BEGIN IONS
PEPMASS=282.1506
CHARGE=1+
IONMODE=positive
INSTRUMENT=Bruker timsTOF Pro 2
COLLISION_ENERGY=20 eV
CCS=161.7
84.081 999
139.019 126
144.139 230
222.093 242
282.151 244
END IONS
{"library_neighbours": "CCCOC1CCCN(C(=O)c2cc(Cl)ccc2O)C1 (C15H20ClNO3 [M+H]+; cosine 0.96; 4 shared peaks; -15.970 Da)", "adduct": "[M+H]+", "neutral_mass": "281.1427", "candidate_formulas": "C8H20FN7OS (-0.3 ppm), C12H21F2NO4 (-1.9 ppm), C15H20FNO3 (+2.1 ppm), C11H19N7S (+3.8 ppm), C9H21FN5O2P (+5.8 ppm); 17 CHNOPSFCl formulas within 10 ppm", "formula": "C15H20FNO3", "diagnostic_ions": "84.081 = tetrahydropyridinium (piperidine type)", "smiles": "CCCOC1CCCN(C(=O)c2cc(F)ccc2O)C1"}
